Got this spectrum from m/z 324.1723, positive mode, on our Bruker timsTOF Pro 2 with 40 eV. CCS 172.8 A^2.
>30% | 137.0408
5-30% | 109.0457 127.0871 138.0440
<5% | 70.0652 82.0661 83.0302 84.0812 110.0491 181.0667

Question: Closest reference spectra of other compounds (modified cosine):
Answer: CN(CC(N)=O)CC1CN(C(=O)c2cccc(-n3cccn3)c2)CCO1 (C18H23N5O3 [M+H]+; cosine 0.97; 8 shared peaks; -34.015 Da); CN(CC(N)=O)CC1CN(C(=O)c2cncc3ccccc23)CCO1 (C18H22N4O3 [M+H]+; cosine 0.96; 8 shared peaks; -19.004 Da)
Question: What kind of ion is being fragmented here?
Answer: [M+H]+
Question: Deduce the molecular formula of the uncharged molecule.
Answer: C16H22FN3O3
Question: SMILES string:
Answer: Cc1ccc(F)cc1C(=O)N1CCOC(CN(C)CC(N)=O)C1
